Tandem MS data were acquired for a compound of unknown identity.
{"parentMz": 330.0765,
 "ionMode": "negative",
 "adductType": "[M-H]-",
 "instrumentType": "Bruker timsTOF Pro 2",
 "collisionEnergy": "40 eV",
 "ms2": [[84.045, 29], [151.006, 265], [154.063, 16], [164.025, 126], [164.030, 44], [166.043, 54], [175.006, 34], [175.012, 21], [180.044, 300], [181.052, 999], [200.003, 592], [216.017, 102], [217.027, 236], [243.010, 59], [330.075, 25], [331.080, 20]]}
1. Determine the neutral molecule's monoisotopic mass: 331.0836
2. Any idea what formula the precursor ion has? C15H13ClN5O2-
3. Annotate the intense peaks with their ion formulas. 243.010 C11H4ClN4O-; 217.027 C10H6ClN4-; 200.003 C10H3ClN3-; 181.052 C10H5N4-; 175.006 C9H4ClN2-; 164.025 C10H2N3-
4. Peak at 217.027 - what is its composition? C10H6ClN4-
5. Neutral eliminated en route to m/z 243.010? C4H9NO
6. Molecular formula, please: C15H14ClN5O2
7. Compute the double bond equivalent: 11
8. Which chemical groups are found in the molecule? alcohol, nitrile, urea, benzene ring, pyrrolidine, pyrazole, aryl chloride
9. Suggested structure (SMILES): N#Cc1ccc(-n2ccc(NC(=O)N3CCC(O)C3)n2)c(Cl)c1
